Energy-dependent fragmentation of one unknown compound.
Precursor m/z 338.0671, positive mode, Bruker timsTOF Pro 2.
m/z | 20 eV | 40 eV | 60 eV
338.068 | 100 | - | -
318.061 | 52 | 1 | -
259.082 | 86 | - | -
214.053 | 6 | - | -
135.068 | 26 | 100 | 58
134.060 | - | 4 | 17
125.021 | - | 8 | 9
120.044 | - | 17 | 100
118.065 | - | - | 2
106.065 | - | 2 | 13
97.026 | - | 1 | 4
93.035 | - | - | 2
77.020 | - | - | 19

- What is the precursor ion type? [M+H]+
- Propose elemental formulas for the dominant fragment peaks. 318.061 C13H14F2NO4S+; 259.082 C12H12F3NO2+; 135.068 C8H9NO+; 134.060 C8H8NO+; 106.065 C7H8N+; 77.020 C3H3F2+
- Provide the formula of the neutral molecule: C13H14F3NO4S
- Suggested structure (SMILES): CS(=O)(=O)c1ccc2c(c1)N(C(=O)CCC(F)(F)F)CCO2
